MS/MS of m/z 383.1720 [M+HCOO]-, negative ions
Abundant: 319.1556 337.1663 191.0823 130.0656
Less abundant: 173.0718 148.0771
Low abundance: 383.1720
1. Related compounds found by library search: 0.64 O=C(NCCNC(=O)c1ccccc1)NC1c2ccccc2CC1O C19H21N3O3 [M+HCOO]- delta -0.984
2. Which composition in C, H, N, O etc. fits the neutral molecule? C19H22N4O2
3. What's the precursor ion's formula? C20H23N4O4-
4. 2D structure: O=C(NCCc1cnc(C2CC2)nc1)NC1c2ccccc2CC1O
5. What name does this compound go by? 1-[2-(2-cyclopropylpyrimidin-5-yl)ethyl]-3-[(1R,2S)-2-hydroxy-2,3-dihydro-1H-inden-1-yl]urea
6. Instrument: Bruker timsTOF Pro 2
7. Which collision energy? 20 eV
8. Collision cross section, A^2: 210.5
